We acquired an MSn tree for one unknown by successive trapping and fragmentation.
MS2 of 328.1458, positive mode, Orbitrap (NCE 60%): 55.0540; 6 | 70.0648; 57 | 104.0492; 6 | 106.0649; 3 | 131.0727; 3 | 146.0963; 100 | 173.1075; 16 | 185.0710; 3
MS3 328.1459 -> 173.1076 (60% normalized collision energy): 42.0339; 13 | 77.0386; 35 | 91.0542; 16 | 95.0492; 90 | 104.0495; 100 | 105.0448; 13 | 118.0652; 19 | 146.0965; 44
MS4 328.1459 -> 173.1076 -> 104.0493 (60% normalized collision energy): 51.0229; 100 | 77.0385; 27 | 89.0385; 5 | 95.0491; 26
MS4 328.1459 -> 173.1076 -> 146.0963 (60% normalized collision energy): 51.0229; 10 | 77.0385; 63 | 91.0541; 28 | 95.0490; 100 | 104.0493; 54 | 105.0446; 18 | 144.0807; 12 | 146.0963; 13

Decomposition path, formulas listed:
C18H19FN3O2+ -(C7H6FNO2)-> C11H13N2+ -(C4H7N)-> C7H6N+
C18H19FN3O2+ -(C7H6FNO2)-> C11H13N2+ -(CHN)-> C10H12N+
- Which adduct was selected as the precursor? [M+H]+
- Composition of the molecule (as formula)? C18H18FN3O2
- In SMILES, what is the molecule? O=C(Nc1cccc(F)c1)NC1CCCN(c2ccccc2)C1=O
